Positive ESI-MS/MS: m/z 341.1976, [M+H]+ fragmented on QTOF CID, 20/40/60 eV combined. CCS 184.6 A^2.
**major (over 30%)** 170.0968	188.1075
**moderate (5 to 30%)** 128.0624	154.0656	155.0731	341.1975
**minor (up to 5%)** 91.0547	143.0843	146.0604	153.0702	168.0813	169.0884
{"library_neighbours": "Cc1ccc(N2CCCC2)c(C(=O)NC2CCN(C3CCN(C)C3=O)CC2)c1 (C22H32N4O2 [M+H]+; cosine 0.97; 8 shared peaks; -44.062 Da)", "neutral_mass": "340.1899", "candidate_formulas": "C19H24N4O2 (+1.2 ppm), C15H29FO7 (+1.7 ppm), C9H25FN10OS (-4.2 ppm), C11H29ClN8S (-6.2 ppm); 38 CHNOPSFCl formulas within 10 ppm", "formula": "C19H24N4O2", "fragments": "188.1075 C12H14NO+, 170.0968 C12H12N+, 155.0731 C11H9N+", "groups": "amide, alcohol, aniline nitrogen, benzene ring, pyrrolidine, pyrazole", "name": "N-[(1S,2R,3R)-3-hydroxy-2-(1H-pyrazol-1-yl)cyclobutyl]-5-methyl-2-(pyrrolidin-1-yl)benzamide", "smiles": "c1cnn(C2C(O)CC2NC(=O)c2cc(C)ccc2N2CCCC2)c1"}
